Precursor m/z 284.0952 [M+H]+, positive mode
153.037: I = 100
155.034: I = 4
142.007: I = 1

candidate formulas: C13H17NO4S (+0.3 ppm), C6H12ClF2N9 (+2.5 ppm), C14H18FNS2 (+5.1 ppm), C15H19Cl2N (-5.4 ppm), C10H19Cl2N3O2 (+8.8 ppm); 29 CHNOPSFCl formulas within 10 ppm
formula: C13H17NO4S
fragments: 153.037 C8H9OS+
smiles: CCc1sc(C(=O)N2CCOCC2C(=O)O)cc1C
name: 4-(5-ethyl-4-methylthiophene-2-carbonyl)morpholine-3-carboxylic acid
instrument: Bruker timsTOF Pro 2
collision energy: 20 eV
ccs: 163.5
